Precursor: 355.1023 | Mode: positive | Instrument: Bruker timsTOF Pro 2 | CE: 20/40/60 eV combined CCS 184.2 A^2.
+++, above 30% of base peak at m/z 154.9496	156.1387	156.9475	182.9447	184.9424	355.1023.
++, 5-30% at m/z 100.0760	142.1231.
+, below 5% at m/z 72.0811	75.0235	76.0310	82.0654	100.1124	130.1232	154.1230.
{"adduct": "[M+H]+", "formula": "C16H23BrN2O2", "smiles": "CC(C)CN1CCOC(CNC(=O)c2ccc(Br)cc2)C1", "name": "4-bromo-N-{[4-(2-methylpropyl)morpholin-2-yl]methyl}benzamide"}
